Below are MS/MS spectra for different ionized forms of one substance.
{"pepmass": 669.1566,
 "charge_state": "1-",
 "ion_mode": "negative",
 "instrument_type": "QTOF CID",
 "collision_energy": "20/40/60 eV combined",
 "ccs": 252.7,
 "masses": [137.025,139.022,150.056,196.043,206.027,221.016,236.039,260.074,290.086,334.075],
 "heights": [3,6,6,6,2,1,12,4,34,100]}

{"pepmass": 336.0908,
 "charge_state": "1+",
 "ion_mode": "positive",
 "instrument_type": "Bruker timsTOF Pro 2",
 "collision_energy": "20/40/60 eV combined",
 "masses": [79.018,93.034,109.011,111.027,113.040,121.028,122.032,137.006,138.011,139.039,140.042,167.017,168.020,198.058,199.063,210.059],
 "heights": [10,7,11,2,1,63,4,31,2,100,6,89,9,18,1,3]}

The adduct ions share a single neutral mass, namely 335.0819 from 669.1566 as [2M-H]-, 335.0835 from 336.0908 as [M+H]+.
1. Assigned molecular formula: C16H17NO5S
2. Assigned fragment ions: from the [2M-H]- precursor, 334.075 C16H16NO5S-, 290.086 C15H16NO3S-, 236.039 C11H10NO3S-, 196.043 C9H10NO2S-, 139.022 C7H7OS-
3. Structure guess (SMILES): Cc1oc(CN(C)C(=O)c2cc3c(s2)CCOC3)cc1C(=O)O
